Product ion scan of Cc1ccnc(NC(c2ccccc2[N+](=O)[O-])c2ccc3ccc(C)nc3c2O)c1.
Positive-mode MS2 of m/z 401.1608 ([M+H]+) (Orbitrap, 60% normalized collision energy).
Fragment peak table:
262.088 / 100 | 146.060 / 42 | 234.092 / 39 | 247.099 / 33 | 218.097 / 23 | 109.076 / 21 | 159.068 / 20 | 120.044 / 14
